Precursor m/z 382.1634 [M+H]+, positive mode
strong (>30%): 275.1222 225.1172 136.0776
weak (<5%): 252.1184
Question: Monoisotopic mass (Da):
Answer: 381.1549
Question: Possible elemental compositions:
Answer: C9H26Cl2FN9O2 (-2.4 ppm), C18H19N7O3 (+3.1 ppm), C20H25F2NO2S (-3.4 ppm), C18H22ClF2N5 (+7.7 ppm), C12H24ClN7O5 (+8.9 ppm); 84 CHNOPSFCl formulas within 10 ppm
Question: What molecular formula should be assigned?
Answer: C18H19N7O3
Question: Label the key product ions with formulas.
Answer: 136.0776 C8H10NO+
Question: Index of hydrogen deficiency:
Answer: 13
Question: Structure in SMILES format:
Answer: O=C1CC(C(=O)N2CCC(c3nccc(-c4cncnc4)n3)CC2)NC(=O)N1
Question: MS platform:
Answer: Bruker timsTOF Pro 2
Question: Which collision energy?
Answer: 60 eV
Question: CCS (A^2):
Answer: 262.1
